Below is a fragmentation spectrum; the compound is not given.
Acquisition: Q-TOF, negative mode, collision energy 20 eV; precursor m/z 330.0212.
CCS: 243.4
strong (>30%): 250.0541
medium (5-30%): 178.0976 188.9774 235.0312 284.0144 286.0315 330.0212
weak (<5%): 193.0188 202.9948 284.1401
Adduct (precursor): [M-H]-
How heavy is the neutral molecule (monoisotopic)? 331.0281
Ion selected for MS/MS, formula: C13H13ClNO5S-
Main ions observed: 286.0315 C12H13ClNO3S-, 284.0144 C12H11ClNO3S-, 250.0541 C12H12NO3S-, 235.0312 C11H9NO3S-, 188.9774 C7H6ClO2S-
Assignment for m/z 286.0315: C12H13ClNO3S-
NEUTRAL_LOSSES: CO2 (carbon dioxide) to 286.0315, CH2O2 (formic acid (or H2O + CO)) to 284.0144
Assigned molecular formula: C13H14ClNO5S
RDBE: 7
Substructures: carboxylic acid, amide, sulfone, benzene ring, aryl chloride
Which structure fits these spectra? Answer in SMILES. CS(=O)(=O)c1ccc(Cl)c(C(=O)N(CC(=O)O)C2CC2)c1
Record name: 2-[1-(2-chloro-5-methanesulfonylphenyl)-N-cyclopropylformamido]acetic acid
